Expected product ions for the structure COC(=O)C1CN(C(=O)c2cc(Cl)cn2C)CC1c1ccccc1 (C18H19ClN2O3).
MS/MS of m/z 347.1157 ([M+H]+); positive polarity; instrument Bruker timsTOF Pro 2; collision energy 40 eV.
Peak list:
30-100%: 142.0065 [C6H5ClNO+]
5-30%: 78.0344 [C5H4N+], 114.0113 [C5H5ClN+]
0-5%: 87.0001, 129.0708 [C10H9+]
